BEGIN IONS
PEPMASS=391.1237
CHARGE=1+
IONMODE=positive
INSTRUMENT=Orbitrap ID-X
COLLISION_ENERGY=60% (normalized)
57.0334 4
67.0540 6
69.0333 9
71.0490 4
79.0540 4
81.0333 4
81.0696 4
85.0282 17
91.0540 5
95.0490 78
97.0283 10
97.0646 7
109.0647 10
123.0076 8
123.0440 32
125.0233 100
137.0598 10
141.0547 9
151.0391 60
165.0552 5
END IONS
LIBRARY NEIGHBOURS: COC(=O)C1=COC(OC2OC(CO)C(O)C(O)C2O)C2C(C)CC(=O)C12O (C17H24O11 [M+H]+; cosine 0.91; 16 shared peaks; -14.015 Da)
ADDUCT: [M+H]+
CANDIDATE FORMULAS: C16H22O11 (+0.5 ppm), C28H19Cl (-2.8 ppm), C23H16F2N2O2 (-4.0 ppm); 75 CHNOPSFCl formulas within 5 ppm
FORMULA: C16H22O11
SMILES: C1(C)OC(=O)CC2C(C(=O)O)=COC(OC3OC(CO)C(O)C(O)C3O)C12
MAIN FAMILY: Oleaceae
